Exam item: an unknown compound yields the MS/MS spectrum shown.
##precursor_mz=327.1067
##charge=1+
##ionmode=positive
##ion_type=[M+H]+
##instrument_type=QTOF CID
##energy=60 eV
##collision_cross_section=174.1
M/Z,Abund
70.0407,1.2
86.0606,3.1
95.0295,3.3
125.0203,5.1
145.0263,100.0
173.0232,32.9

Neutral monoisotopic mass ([M+H]+): 327.1067 - 1.0073 = 326.0994 Da
70 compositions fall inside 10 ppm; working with C14H13F3N4O2 (+1.1 ppm; RDBE 9).
Here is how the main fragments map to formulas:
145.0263 C7H4F3+, loss of C7H10N4O2
125.0203 C7H3F2+, loss of C7H11FN4O2
95.0295 C6H4F+, loss of C8H10F2N4O2
86.0606 C4H8NO+, loss of C10H6F3N3O
Cleavage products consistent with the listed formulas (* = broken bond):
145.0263 *c1ccc(C(F)F)c(F)c1
95.0295 *c1ccc(*)c(F)c1
86.0606 *C1COCCN1*
Confirmed: O=C(c1ccc(C(F)F)c(F)c1)N1CCOCC1c1nc[nH]n1 (C14H13F3N4O2).
